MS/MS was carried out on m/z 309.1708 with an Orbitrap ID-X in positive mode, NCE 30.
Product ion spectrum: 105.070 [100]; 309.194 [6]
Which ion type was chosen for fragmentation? [M+H]+. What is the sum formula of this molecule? C18H20N4O. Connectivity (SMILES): Cc1ccc(CNC(=O)c2cc(C(C)C)n3nccc3n2)cc1. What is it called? N-[(4-METHYLPHENYL)METHYL]-7-(PROPAN-2-YL)PYRAZOLO[1,5-A]PYRIMIDINE-5-CARBOXAMIDE.
